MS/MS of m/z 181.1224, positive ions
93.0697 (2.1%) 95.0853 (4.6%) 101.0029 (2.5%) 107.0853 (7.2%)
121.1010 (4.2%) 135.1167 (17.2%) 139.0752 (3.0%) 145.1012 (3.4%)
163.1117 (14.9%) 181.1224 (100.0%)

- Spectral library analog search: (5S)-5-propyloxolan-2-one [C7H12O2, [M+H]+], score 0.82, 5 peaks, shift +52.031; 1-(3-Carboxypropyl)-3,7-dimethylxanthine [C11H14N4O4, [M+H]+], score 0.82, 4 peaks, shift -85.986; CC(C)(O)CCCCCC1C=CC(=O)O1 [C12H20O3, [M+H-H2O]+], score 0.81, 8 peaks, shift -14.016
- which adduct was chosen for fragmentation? [M+H]+
- Write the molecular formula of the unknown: C11H16O2
- Give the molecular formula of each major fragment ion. 163.1117 C11H15O+, 135.1167 C10H15+, 107.0853 C8H11+
- So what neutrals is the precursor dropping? H2O (water) to 163.1117; CH2O2 (formic acid (or H2O + CO)) to 135.1167
- Natural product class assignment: Terpenoids; Apocarotenoids; Apocarotenoids (β-)
- Can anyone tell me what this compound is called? Dihydroactinidiolide
- Suggested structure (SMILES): CC1(C)CCCC2(C)OC(=O)C=C12
- Which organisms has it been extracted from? Nicotiana tabacum, Vitis vinifera, Centipeda minima and 3 more
- Which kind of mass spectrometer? Orbitrap ID-X
- Energy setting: NCE 20
